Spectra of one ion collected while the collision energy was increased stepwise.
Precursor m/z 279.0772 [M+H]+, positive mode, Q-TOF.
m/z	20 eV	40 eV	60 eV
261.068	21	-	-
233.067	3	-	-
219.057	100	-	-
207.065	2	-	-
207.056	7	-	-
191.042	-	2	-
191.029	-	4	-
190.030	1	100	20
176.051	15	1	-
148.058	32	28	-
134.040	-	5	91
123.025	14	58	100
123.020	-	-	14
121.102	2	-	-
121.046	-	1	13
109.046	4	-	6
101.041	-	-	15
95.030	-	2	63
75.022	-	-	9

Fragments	261.068 C13H10FN2O3+, 219.057 C11H8FN2O2+, 190.030 C10H5FNO2+, 148.058 C9H7FN+, 134.040 C8H5FN+, 95.030 C6H4F+
Formula	C13H11FN2O4
Smiles	c1(-c2ccc(F)cc2)cc(C(=O)NCCC(=O)O)no1
